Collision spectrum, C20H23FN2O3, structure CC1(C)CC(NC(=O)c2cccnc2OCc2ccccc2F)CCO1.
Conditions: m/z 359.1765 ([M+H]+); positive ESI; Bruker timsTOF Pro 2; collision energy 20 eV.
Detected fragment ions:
mz,intensity
95.086,108
109.046,53
113.097,68
139.051,22
230.062,671
247.088,999
248.083,281
273.104,93
285.104,104
303.114,191
359.177,139
CCS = 181.5
